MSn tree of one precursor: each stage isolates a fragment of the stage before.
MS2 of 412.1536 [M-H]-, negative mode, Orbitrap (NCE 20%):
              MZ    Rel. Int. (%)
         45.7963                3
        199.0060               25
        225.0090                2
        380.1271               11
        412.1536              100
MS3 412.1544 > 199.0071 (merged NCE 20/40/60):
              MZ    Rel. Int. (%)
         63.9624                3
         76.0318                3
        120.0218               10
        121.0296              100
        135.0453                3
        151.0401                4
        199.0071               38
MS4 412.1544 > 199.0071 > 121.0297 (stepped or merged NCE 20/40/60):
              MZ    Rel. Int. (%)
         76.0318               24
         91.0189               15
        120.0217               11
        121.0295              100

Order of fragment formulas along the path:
C18H26N3O6S- -(C10H19N3O2)-> C8H7O4S- -(CH2O2S)-> C7H5O2-
FORMULA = C18H27N3O6S
SMILES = COC(=O)c1ccc(OC)c(S(=O)(=O)NCC2CCN(C(=O)N(C)C)CC2)c1
